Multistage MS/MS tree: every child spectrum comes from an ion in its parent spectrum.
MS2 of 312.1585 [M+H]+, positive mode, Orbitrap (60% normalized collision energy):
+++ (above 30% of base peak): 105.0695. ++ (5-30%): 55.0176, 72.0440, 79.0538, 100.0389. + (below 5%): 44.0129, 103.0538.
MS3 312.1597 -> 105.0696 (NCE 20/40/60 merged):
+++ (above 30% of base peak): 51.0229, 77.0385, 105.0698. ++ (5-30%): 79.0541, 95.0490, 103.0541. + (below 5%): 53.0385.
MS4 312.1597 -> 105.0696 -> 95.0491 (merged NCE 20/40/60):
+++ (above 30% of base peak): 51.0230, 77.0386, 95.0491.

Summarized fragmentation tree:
C19H22NO3+ -(C11H13NO3)-> C8H9+
Give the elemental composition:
C19H21NO3
Molecular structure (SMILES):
Cc1ccc(OC(=O)CCC(=O)NC(C)c2ccccc2)cc1
